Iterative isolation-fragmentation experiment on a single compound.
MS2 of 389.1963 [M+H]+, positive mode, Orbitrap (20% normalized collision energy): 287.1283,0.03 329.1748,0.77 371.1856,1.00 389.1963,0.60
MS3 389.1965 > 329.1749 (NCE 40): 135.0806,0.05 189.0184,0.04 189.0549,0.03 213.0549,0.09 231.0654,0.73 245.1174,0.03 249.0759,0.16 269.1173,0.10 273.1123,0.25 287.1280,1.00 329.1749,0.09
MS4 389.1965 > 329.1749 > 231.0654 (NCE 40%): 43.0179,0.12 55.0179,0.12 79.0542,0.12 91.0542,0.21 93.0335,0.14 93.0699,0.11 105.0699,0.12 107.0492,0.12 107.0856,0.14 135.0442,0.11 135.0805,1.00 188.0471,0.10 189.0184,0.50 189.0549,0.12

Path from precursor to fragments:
C22H29O6+ -(C2H4O2)-> C20H25O4+ -(C7H14)-> C13H11O4+
Provide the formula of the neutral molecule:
C22H28O6
What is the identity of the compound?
Isoapetalic acid
Suggested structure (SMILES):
CCCC(CC(=O)O)c1c2c(c(O)c3c1OC(C)C(C)C3=O)C=CC(C)(C)O2
Identify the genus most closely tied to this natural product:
Calophyllum
